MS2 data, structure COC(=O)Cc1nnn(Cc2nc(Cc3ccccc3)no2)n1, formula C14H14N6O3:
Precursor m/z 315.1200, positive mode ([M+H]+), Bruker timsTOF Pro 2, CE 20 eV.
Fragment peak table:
m/z | INTENSITY (%)
:--- | :---
91.055 | 55
127.051 | 53
132.069 | 30
133.077 | 46
159.056 | 60
199.078 | 100
227.093 | 41
231.101 | 28
CCS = 172.1
